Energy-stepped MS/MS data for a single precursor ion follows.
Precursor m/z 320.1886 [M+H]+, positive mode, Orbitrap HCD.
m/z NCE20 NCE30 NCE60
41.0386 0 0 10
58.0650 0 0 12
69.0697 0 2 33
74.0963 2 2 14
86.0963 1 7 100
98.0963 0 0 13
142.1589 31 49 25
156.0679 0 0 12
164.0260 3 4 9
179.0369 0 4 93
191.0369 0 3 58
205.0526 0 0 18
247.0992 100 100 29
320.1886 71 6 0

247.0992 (C14H16ClN2+) rules the low-energy spectrum, and 86.0963 (C5H12N+) rules the high-energy one.
{"fragments": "247.0992 C14H16ClN2+; 205.0526 C11H10ClN2+; 191.0369 C10H8ClN2+; 179.0369 C9H8ClN2+; 156.0679 C10H8N2+; 142.1589 C9H20N+; 98.0963 C6H12N+; 86.0963 C5H12N+", "formula": "C18H26ClN3", "class": "Organoheterocyclic compounds > Quinolines and derivatives > Aminoquinolines and derivatives", "smiles": "C(CCC(C)Nc1ccnc2cc(Cl)ccc12)N(CC)CC", "name": "Chloroquine"}
